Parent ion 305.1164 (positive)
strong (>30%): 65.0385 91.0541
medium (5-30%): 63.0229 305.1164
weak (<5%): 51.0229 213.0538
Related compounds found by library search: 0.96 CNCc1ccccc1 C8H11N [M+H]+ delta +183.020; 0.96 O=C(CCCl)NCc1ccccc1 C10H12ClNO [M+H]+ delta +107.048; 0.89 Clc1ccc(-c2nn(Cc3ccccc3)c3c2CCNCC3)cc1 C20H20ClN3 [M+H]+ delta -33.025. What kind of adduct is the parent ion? [M+H]+. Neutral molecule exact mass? 304.1091. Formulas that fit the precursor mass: C15H17ClN4O (+0.1 ppm), C10H14F2N6O3 (-1.4 ppm), C14H21ClO5 (+4.5 ppm); 24 CHNOPSFCl formulas within 5 ppm. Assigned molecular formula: C15H17ClN4O. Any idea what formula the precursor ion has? C15H18ClN4O+. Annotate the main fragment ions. 91.0541 C7H7+; 65.0385 C5H5+; 51.0229 C4H3+. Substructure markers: 91.0541 = benzyl/tropylium. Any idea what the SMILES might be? O=c1[nH]ncc(N2CCN(Cc3ccccc3)CC2)c1Cl. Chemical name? 5-(4-benzyl-1-piperazinyl)-4-chloro-3(2H)-pyridazinone. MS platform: Orbitrap ID-X, MSn scans merged into one pseudo-MS2. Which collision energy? stepped or merged NCE 20/30/40/60.
